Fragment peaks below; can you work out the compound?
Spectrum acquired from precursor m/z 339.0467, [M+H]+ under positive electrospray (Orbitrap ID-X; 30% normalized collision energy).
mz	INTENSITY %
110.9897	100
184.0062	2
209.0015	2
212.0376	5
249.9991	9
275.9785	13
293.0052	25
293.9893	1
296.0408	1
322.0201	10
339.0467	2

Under [M+H]+, neutral M equals 339.0467 - 1.0073 = 338.0394 Da.
Candidates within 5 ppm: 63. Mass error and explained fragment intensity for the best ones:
C14H14N2O4S2 -0.2 ppm, 100%
C12H8F2N6O2S -1.0 ppm, 91%
C9H15ClN6O2S2 +2.3 ppm, 97%
Consensus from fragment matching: C14H14N2O4S2 (-0.2 ppm error, RDBE 9).
Breaking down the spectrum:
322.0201 C14H12NO4S2+, loss of ammonia (H3N)
293.0052 C12H9N2O3S2+, loss of ethanol (C2H6O)
275.9785 C12H6NO3S2+, loss of C2H9NO
249.9991 C11H8NO2S2+, loss of C3H7NO2
110.9897 C5H3OS+, loss of C9H12N2O3S
Here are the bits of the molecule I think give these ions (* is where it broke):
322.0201 *C(=O)c1sc(NC(=O)c2cccs2)c(C(=O)OCC)c1C
293.0052 *C(=O)c1c(NC(=O)c2cccs2)sc(C(N)=O)c1C
275.9785 *C(=O)c1sc(NC(=O)c2cccs2)c(C(*)=O)c1C
110.9897 *C(=O)c1cccs1
Note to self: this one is CCOC(=O)c1c(NC(=O)c2cccs2)sc(C(N)=O)c1C, C14H14N2O4S2.
